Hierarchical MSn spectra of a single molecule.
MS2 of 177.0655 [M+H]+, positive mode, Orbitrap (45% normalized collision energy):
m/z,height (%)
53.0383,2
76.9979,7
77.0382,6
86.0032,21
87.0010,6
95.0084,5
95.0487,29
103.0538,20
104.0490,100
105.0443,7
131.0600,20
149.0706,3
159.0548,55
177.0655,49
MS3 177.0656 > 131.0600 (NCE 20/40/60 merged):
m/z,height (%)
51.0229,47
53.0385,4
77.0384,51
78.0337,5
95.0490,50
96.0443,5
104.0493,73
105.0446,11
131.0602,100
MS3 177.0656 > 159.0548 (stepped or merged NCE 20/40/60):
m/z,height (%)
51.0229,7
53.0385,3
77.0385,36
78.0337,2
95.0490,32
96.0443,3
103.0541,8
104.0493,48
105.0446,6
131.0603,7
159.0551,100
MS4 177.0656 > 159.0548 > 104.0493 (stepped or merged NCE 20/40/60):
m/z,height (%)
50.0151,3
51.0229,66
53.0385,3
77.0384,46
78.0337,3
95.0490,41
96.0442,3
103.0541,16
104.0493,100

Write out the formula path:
C9H9N2O2+ -(CH2O2)-> C8H7N2+
C9H9N2O2+ -(H2O)-> C9H7N2O+ -(C2HNO)-> C7H6N+
Q: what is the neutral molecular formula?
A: C9H8N2O2
Q: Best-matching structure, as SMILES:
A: Cc1ccc2[nH]nc(C(=O)O)c2c1
Q: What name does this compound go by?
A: 5-methyl-1h-indazole-3-carboxylic acid
